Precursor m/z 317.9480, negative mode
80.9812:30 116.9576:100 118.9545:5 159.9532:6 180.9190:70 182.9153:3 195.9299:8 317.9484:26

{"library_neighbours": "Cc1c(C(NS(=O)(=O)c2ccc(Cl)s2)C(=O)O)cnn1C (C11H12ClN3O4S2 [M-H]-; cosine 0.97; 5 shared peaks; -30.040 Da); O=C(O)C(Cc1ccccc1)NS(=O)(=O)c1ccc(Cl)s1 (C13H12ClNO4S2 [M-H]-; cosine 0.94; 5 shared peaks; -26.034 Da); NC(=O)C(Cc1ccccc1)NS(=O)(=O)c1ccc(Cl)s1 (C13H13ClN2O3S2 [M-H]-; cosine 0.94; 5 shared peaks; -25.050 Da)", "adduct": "[M-H]-", "neutral_mass": "318.9551", "formula": "C8H8ClF2NO4S2", "fragments": "195.9299 C4H3ClNO2S2-, 180.9190 C4H2ClO2S2-, 159.9532 C4H2NO2S2-, 116.9576 C4H2ClS-", "name": "2-(5-chlorothiophene-2-sulfonamido)-4,4-difluorobutanoic acid", "smiles": "O=C(O)C(CC(F)F)NS(=O)(=O)c1ccc(Cl)s1", "instrument": "Bruker timsTOF Pro 2", "collision_energy": "20/40/60 eV combined", "ccs": "156.4"}
